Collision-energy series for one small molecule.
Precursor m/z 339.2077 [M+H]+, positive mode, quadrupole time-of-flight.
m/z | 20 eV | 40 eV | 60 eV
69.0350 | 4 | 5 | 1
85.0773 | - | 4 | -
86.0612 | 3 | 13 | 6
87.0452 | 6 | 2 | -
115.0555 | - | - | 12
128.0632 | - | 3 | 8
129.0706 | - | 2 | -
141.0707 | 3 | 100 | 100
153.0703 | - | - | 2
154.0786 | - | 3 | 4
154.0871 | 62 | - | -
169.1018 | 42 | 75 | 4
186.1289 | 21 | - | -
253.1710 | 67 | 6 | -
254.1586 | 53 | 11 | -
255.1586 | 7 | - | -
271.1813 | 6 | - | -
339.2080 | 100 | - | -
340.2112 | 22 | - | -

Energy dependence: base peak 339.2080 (C21H27N2O2+) at low CE -> 141.0707 (C11H9+) at high CE.
Question: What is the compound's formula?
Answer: C21H26N2O2
Question: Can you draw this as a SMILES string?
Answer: CC(Cc1ccc2ccccc2c1)NC(=O)CCCNC(=O)C1CC1
